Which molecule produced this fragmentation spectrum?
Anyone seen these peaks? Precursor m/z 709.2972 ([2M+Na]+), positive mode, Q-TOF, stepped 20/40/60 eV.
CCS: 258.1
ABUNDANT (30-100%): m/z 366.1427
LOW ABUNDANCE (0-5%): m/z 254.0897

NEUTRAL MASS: 343.1532
PRECURSOR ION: C36H42N6NaO8+
FRAGMENTS: 366.1427 C18H21N3NaO4+
FORMULA: C18H21N3O4
RDBE: 10
GROUPS: amide, benzene ring
SMILES: O=C(CC1CCCO1)Nc1ccc(OCc2noc(C3CC3)n2)cc1
NAME: N-{4-[(5-cyclopropyl-1,2,4-oxadiazol-3-yl)methoxy]phenyl}-2-(oxolan-2-yl)acetamide
